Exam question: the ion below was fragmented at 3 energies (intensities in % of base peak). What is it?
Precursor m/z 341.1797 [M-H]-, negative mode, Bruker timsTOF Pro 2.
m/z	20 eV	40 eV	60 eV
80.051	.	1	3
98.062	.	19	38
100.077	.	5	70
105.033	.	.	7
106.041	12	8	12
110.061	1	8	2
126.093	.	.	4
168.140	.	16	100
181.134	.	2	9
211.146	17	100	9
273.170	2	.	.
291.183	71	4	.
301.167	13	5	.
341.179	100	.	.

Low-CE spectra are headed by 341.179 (C16H23F2N4O2-); high-CE spectra are headed by 168.140 (C10H18NO-).
1. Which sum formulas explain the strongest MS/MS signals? 301.167 C16H21N4O2-; 291.183 C15H23N4O2-; 211.146 C11H19N2O2-; 168.140 C10H18NO-; 106.041 C5H4N3-; 100.077 C5H10NO-; 98.062 C5H8NO-
2. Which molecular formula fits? C16H24F2N4O2
3. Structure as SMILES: CC(C)(C)C(=O)N1CCCC(C(=O)NCc2nccn2C(F)F)C1
4. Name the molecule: N-{[1-(difluoromethyl)-1H-imidazol-2-yl]methyl}-1-(2,2-dimethylpropanoyl)piperidine-3-carboxamide
